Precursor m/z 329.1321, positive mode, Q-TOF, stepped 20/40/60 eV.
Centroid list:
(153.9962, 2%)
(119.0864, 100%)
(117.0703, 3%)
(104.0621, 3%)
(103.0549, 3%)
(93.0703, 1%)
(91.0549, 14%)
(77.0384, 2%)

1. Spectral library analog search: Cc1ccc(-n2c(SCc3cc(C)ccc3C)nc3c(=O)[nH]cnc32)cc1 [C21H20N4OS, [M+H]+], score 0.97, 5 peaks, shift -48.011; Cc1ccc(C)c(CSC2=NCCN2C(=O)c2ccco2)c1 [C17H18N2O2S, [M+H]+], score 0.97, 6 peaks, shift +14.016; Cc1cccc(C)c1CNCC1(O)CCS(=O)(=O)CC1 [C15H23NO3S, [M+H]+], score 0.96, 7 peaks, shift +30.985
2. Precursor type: [M+H]+
3. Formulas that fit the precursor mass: C18H20N2O2S (+0.8 ppm), C8H18F2N8O2S (+2.1 ppm), C12H23Cl2FN4O (+4.7 ppm); 58 CHNOPSFCl formulas within 10 ppm
4. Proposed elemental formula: C18H20N2O2S
5. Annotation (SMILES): Cc1ccc(CN(C(=O)c2ccc(C(N)=O)s2)C2CC2)cc1C
